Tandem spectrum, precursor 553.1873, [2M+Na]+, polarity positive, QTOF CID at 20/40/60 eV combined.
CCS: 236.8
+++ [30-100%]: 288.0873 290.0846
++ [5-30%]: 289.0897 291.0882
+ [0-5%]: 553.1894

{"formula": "C13H16ClN3O", "precursor_ion": "C26H32Cl2N6NaO2+", "fragments": "288.0873 C13H16ClN3NaO+"}
